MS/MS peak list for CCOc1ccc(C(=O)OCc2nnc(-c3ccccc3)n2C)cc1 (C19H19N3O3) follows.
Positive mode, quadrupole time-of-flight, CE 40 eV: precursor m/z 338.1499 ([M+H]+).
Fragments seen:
[118.0655, 59] [121.0287, 25][C7H5O2+] [149.0602, 14][C9H9O2+] [172.0874, 100][C10H10N3+] [188.0824, 13][C10H10N3O+] [309.1108, 6][C17H15N3O3+] [310.1177, 7][C17H16N3O3+] [338.1499, 16][C19H20N3O3+]
